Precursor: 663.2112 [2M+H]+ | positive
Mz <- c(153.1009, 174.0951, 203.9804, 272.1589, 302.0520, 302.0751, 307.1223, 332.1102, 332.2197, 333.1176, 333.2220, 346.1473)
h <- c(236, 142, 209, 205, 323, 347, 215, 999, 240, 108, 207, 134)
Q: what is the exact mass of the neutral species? 331.1024
Elemental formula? C13H21N3O3S2
What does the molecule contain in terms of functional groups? amide, secondary amine, sulfonamide, piperidine, thiophene
Give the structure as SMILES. CNCC1CCN(C(=O)c2cc(S(N)(=O)=O)c(C)s2)CC1
Instrument: Bruker timsTOF Pro 2
Which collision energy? 40 eV
CCS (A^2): 238.1
